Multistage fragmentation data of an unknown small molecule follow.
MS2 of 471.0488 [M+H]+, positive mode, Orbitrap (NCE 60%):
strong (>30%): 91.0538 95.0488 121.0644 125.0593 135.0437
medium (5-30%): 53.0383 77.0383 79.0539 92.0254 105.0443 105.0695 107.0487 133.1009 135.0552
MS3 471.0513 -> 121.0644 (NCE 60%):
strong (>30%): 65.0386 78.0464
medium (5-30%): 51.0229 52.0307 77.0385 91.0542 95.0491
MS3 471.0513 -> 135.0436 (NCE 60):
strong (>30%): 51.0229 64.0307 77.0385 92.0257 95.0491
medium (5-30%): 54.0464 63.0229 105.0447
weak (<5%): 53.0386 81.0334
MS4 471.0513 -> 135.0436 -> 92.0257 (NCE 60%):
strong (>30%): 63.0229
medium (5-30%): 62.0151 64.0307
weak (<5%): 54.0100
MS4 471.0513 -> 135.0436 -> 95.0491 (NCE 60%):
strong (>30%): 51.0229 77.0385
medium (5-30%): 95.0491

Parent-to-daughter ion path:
C22H19N2O4S3+ -(C14H10N2O3S3)-> C8H9O+
C22H19N2O4S3+ -(C14H12N2O2S3)-> C8H7O2+ -(C2H3O)-> C6H4O+
C22H19N2O4S3+ -(C14H12N2O2S3)-> C8H7O2+ -(C2O)-> C6H7O+
Best-fit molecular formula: C22H18N2O4S3. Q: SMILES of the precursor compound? c1ccc(OC)cc1C(=O)CSc1snc(SCC(=O)c2cccc(OC)c2)c1C#N.
